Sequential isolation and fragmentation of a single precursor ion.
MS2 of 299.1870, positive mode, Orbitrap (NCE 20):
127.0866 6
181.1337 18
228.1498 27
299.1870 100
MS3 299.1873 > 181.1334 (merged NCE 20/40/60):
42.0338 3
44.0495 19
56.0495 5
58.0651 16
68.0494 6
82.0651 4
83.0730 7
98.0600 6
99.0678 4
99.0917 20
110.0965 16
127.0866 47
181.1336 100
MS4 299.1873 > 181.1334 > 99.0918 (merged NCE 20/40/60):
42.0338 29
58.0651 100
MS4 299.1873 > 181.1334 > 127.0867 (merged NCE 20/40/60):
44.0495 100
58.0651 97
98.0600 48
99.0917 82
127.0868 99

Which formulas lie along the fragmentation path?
C17H23N4O+ -(C7H6N2)-> C10H17N2O+ -(C5H6O)-> C5H11N2+
C17H23N4O+ -(C7H6N2)-> C10H17N2O+ -(C4H6)-> C6H11N2O+
Ionized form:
[M+H]+
Which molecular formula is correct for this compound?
C17H22N4O
Which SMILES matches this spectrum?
CN1CCC(N2CCC(c3c[nH]c4ncccc34)CC2)C1=O
